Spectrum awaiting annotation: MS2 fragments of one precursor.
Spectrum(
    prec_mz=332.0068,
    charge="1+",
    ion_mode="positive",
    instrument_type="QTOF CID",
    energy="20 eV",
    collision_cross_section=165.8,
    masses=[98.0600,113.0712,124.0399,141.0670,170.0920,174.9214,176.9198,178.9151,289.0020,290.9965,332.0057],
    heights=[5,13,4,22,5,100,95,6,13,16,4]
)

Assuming [M+H]+, subtracting the adduct gives 332.0068 - 1.0073 = 330.9995 Da for the neutral.
Elemental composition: C11H14BrN3O2S, +1.6 ppm, RDBE 6.
Top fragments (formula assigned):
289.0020 C10H14BrN2OS+, loss of isocyanic acid (CHNO)
174.9214 C5H4BrS+, loss of C6H11N3O2
170.0920 C7H12N3O2+, loss of C4H3BrS
141.0670 C6H9N2O2+, loss of C5H6BrNS
113.0712 C5H9N2O+, loss of C6H6BrNOS
Explained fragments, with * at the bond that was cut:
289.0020 *C1CCN(C(=O)NCc2cc(Br)cs2)C1
174.9214 *Cc1cc(Br)cs1
170.0920 *CNC(=O)N1CCC(C(N)=O)C1
141.0670 *C(=O)N1CCC(C(N)=O)C1
These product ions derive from NC(=O)C1CCN(C(=O)NCc2cc(Br)cs2)C1, molecular formula C11H14BrN3O2S.
